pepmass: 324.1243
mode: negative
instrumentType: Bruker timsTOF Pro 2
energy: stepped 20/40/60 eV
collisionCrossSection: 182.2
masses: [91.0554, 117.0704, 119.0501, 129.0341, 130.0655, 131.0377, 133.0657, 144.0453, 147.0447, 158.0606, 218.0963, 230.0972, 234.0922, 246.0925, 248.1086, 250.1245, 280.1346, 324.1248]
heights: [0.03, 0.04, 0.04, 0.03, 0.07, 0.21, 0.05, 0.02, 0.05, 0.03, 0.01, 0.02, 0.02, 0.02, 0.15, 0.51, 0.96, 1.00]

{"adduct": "[M-H]-", "neutral_mass": "325.1314", "precursor_ion": "C19H18NO4-", "fragments": "280.1346 C18H18NO2-, 250.1245 C17H16NO-, 131.0377 C8H5NO-", "neutral_losses": "CO2 (carbon dioxide) to 280.1346", "formula": "C19H19NO4", "rdbe": "11", "groups": "carboxylic acid, amide, methoxy, benzene ring", "smiles": "COCc1ccccc1C(=O)N1CCc2c(cccc2C(=O)O)C1"}
